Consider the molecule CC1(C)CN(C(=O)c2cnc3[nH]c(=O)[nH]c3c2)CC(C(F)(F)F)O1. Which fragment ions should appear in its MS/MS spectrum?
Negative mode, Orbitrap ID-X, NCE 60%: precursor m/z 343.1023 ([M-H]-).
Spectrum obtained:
133.0276 (100, C6H4F3-), 68.9952 (64, CF3-), 134.0354 (57, C6H4N3O-), 189.0411 (54, C8H5N4O2-), 343.1017 (39, C14H14F3N4O3-), 218.0438 (34), 273.0988 (22, C13H13N4O3-), 161.0224 (16), 41.9981 (15, CNO-), 245.1039 (13, C12H13N4O2-), 200.0332 (12), 162.0302 (11, C7H4N3O2-), 217.0359 (11, C9H5N4O3-), 149.0226 (10, C6H4F3O-), 231.0879 (10, C11H11N4O2-), 255.0881 (8, C13H11N4O2-), 160.0149 (8, C7H2N3O2-), 243.0879 (8, C12H11N4O2-), 173.0464 (7, C8H5N4O-)
